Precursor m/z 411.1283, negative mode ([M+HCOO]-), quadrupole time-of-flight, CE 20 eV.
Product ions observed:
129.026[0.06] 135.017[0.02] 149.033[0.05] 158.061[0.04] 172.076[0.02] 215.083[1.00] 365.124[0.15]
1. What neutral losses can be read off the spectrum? CH2O2 (formic acid from the adduct) to 365.124
2. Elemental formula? C17H17F3N4O2
3. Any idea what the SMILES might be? CNC(=O)C1Cc2ccccc2CN1C(=O)Cn1ccc(C(F)(F)F)n1
